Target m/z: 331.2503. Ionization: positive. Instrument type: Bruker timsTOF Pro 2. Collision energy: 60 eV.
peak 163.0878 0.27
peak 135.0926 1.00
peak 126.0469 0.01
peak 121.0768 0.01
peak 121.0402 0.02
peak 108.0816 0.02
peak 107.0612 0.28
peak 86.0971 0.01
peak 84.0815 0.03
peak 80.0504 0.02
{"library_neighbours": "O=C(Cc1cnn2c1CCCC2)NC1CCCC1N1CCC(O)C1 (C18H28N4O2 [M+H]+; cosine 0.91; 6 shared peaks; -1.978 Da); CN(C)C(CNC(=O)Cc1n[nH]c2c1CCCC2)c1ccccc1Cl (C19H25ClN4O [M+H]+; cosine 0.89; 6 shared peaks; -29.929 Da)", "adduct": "[M+H]+", "candidate_formulas": "C19H30N4O (+3.2 ppm), C9H28F2N10O (+4.4 ppm), C14H30F4N4 (+7.2 ppm); 10 CHNOPSFCl formulas within 10 ppm", "formula": "C19H30N4O", "rdbe": "7", "groups": "amide, tertiary amine, piperidine, pyrazole", "smiles": "c1nn2c(c1CC(=O)N1CCC(N3CCCCC3)CC1)CCCC2"}
